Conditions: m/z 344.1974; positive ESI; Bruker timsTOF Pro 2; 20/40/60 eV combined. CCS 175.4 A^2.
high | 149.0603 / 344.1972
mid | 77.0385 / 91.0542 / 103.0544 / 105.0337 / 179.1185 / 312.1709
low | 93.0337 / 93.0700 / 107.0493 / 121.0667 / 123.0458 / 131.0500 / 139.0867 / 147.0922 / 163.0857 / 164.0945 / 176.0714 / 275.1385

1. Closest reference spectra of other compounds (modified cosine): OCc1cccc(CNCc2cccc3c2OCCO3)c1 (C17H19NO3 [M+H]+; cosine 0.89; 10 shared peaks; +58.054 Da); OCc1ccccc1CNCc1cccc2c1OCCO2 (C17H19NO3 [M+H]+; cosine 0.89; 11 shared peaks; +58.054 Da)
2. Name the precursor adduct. [M+H]+
3. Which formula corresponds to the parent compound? C19H25N3O3
4. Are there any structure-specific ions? 91.0542 = benzyl/tropylium, 77.0385 = phenyl
5. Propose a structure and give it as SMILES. COc1c(C2CCCN2Cc2cccc3c2OCCO3)c(C)nn1C
